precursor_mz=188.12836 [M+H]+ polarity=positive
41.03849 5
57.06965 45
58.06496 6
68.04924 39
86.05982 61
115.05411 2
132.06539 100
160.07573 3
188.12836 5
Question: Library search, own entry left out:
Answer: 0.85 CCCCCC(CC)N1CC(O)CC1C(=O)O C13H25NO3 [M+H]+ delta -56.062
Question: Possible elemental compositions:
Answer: C9H17NO3 (+1.3 ppm)
Question: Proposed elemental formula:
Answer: C9H17NO3
Question: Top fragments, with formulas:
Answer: 132.06539 C5H10NO3+, 86.05982 C4H8NO+, 57.06965 C4H9+
Question: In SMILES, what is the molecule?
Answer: CC(C)(C)OC1CNC(C(=O)O)C1
Question: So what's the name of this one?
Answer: H-Hyp(tBu)-OH
Question: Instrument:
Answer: Orbitrap ID-X, MSn scans merged into one pseudo-MS2
Question: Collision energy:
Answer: merged NCE 15/20/30/40/60
